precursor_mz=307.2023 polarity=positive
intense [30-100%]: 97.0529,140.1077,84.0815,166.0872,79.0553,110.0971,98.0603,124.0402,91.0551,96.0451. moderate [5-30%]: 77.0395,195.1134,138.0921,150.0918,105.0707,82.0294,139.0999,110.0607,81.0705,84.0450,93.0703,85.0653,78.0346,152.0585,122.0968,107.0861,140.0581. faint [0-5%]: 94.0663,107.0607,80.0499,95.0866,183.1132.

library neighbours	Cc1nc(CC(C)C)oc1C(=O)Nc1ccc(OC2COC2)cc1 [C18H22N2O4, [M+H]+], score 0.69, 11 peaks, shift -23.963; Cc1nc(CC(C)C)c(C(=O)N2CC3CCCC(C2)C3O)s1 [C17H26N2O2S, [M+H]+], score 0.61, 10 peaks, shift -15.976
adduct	[M+H]+
formula	C17H26N2O3
smiles	C(c1nc(C)c(C(=O)N2CCC(O)C23CCCC3)o1)C(C)C
instrument	Bruker timsTOF Pro 2
collision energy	60 eV
ccs	180.9
